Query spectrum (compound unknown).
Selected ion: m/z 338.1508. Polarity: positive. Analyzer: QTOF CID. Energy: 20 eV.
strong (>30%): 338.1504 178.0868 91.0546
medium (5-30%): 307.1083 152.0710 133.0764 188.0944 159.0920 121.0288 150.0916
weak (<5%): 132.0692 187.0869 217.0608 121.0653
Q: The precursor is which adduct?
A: [M+H]+
Q: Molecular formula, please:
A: C19H19N3O3
Q: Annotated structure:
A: CNC(=O)c1ccc(OC(C)c2nc(Cc3ccccc3)no2)cc1
Q: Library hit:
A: 4-[1-(3-benzyl-1,2,4-oxadiazol-5-yl)ethoxy]-N-methylbenzamide
